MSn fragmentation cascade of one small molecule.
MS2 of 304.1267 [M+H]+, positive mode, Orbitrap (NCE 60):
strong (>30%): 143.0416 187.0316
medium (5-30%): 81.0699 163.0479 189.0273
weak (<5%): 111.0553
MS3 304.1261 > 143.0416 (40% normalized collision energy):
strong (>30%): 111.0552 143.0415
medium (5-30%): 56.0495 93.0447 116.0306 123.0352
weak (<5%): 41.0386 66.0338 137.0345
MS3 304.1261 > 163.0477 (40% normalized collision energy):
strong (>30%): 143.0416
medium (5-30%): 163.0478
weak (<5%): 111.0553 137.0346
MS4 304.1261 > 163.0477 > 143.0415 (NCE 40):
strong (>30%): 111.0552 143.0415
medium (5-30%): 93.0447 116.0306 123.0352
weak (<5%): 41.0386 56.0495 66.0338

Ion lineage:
C13H17F3N3O2+ -(C7H12FNO2)-> C6H5F2N2+
C13H17F3N3O2+ -(C7H11NO2)-> C6H6F3N2+ -(FH)-> C6H5F2N2+
{"formula": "C13H16F3N3O2", "smiles": "O=C(Nc1ccc(C(F)(F)F)nc1)NC1(CO)CCCC1"}
